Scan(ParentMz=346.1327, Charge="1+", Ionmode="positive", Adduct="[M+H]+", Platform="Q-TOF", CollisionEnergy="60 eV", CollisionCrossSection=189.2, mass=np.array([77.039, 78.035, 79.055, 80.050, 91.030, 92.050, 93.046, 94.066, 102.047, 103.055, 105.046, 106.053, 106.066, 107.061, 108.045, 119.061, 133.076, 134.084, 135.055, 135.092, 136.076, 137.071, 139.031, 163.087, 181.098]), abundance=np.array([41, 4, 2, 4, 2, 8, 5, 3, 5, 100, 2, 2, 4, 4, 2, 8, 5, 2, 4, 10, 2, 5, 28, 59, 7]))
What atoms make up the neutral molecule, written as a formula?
C18H20ClN3O2
Suggested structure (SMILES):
CC(NC(=O)c1cc(N2CCOCC2)ccn1)c1cccc(Cl)c1
Title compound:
N-[(1R)-1-(3-chlorophenyl)ethyl]-4-(morpholin-4-yl)pyridine-2-carboxamide
